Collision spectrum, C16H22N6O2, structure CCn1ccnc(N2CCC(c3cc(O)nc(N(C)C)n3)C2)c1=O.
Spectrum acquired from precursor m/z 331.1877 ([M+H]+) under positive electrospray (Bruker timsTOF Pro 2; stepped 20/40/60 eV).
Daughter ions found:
71.0612 | 7
94.0659 | 4
97.0403 | 4
110.0611 | 4
122.0606 | 16
124.0512 | 8
140.0828 | 5
152.0824 | 21
180.1137 | 20
192.1138 | 21
244.1087 | 9
331.1879 | 100
CCS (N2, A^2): 176.5
